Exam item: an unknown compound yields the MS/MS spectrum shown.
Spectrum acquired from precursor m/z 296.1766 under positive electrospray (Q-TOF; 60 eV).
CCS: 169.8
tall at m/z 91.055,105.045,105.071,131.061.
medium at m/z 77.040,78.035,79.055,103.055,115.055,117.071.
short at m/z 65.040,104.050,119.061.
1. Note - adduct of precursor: [M+H]+
2. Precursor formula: C18H22N3O+
3. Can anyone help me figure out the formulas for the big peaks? 131.061 C8H7N2+, 117.071 C9H9+, 115.055 C9H7+, 105.071 C8H9+, 103.055 C8H7+, 91.055 C7H7+, 79.055 C6H7+, 77.040 C6H5+
4. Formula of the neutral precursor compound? C18H21N3O
5. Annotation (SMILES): CN(Cc1cn2ccccc2n1)C(CCO)c1ccccc1
